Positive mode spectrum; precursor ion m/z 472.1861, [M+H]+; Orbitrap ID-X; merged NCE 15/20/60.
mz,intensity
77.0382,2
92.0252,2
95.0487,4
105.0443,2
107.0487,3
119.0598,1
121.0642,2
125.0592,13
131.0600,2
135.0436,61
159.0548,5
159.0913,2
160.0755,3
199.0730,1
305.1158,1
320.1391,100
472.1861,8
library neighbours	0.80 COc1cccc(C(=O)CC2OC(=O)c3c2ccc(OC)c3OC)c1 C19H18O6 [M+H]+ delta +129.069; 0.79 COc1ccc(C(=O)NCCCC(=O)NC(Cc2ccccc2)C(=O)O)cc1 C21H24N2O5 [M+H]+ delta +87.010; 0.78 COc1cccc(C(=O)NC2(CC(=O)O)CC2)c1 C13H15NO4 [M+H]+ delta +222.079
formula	C27H25N3O5
fragments	320.1391 C19H18N3O2+; 135.0436 C8H7O2+; 107.0487 C7H7O+; 95.0487 C6H7O+
groups	amide; imide; methoxy; benzene ring; pyrazole
smiles	COc1cccc(C(=O)N(C(=O)c2cccc(OC)c2)c2c(C)n(C)n(-c3ccccc3)c2=O)c1
